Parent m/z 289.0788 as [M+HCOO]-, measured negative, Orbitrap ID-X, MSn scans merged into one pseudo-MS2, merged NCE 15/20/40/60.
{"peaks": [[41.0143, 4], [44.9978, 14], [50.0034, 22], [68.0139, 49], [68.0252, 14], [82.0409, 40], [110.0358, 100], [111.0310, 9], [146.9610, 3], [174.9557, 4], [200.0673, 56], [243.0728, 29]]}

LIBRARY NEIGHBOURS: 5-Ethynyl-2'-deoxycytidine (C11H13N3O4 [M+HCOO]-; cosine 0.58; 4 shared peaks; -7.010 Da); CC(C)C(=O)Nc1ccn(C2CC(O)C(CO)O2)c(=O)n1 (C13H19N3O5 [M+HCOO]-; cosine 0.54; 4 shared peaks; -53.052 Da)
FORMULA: C8H12N4O5
FRAGMENTS: 243.0728 C8H11N4O5-, 200.0673 C7H10N3O4-, 111.0310 C3H3N4O-, 110.0358 C4H4N3O-, 82.0409 C3H4N3-, 68.0252 C2H2N3-
NP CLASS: Carbohydrates; Nucleosides; Purine nucleos(t)ides
SMILES: Nc1ncn(C2OC(CO)C(O)C2O)c(=O)n1
NAME: 5-azacytidine
